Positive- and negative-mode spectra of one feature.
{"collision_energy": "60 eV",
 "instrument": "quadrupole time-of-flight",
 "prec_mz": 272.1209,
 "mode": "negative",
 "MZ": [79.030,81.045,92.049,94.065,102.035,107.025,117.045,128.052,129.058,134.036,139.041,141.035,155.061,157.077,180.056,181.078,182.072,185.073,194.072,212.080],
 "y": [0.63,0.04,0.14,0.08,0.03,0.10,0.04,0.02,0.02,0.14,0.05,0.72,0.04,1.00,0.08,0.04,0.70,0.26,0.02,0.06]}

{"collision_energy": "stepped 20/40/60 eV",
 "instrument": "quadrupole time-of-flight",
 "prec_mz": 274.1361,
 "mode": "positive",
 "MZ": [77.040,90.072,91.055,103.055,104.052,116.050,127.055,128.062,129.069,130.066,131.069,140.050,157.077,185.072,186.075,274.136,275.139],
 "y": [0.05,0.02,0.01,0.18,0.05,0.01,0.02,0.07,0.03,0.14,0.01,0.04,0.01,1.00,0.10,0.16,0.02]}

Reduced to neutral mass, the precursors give 273.1282 from 272.1209 as [M-H]-, 273.1288 from 274.1361 as [M+H]+.
Question: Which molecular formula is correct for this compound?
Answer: C15H16FN3O
Question: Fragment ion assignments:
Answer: from the [M+H]+ precursor, 185.072 C11H9N2O+, 104.052 C4H7FNO+
Question: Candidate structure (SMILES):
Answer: Cc1c(-c2ccccc2)n[nH]c1C(=O)N1CC(CF)C1
Question: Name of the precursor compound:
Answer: 5-[3-(fluoromethyl)azetidine-1-carbonyl]-4-methyl-3-phenyl-1H-pyrazole
